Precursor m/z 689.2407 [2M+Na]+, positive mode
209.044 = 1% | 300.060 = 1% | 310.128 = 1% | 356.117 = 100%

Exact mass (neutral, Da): 333.1259. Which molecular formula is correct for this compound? C15H19N5O2S. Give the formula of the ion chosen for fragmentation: C30H38N10NaO4S2+. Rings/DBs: 9. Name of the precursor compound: N-tert-butyl-3-{imidazo[1,2-a]pyrimidine-2-carbonyl}-1,3-thiazolidine-4-carboxamide. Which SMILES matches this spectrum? CC(C)(C)NC(=O)C1CSCN1C(=O)c1cn2cccnc2n1. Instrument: Bruker timsTOF Pro 2. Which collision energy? 60 eV. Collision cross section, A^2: 246.7.
